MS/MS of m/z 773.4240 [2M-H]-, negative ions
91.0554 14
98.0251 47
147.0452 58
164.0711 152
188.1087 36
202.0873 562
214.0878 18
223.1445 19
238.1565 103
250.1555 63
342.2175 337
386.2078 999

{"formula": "C21H29N3O4", "smiles": "CCN1CCCC1CN1CC(C(=O)NC(Cc2ccccc2)C(=O)O)CC1=O", "name": "(2S)-2-({1-[(1-ethylpyrrolidin-2-yl)methyl]-5-oxopyrrolidin-3-yl}formamido)-3-phenylpropanoic acid", "instrument": "Bruker timsTOF Pro 2", "collision_energy": "60 eV", "ccs": "275.9"}
